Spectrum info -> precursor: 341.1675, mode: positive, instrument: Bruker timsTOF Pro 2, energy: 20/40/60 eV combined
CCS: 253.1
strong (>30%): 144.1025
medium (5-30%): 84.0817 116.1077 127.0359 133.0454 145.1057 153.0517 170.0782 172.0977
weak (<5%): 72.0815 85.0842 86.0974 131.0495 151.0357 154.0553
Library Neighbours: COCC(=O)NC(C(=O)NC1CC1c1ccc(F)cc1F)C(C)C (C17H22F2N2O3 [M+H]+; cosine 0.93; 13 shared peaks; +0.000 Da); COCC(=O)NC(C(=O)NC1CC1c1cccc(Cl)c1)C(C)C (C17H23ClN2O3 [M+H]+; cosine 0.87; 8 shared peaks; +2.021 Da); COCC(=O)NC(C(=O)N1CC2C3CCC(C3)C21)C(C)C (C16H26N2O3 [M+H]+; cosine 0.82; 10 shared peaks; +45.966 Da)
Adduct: [M+H]+
Neutral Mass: 340.1598
Candidate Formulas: C17H22F2N2O3 (+1.1 ppm), C21H25O2P (+3.0 ppm), C11H25ClN6O4 (-6.9 ppm), C19H29ClOS (-7.5 ppm), C15H30ClO4P (+9.4 ppm); 45 CHNOPSFCl formulas within 10 ppm
Formula: C17H22F2N2O3
Fragments: 172.0977 C8H14NO3+; 170.0782 C9H10F2N+; 153.0517 C9H7F2+; 144.1025 C7H14NO2+; 127.0359 C7H5F2+; 116.1077 C6H14NO+; 86.0974 C5H12N+; 84.0817 C5H10N+
Groups: amide; methoxy; benzene ring; aryl fluoride
Smiles: COCC(=O)NC(C(=O)NC1CC1c1c(F)cccc1F)C(C)C
Name: (2S)-N-[2-(2,6-difluorophenyl)cyclopropyl]-2-(2-methoxyacetamido)-3-methylbutanamide
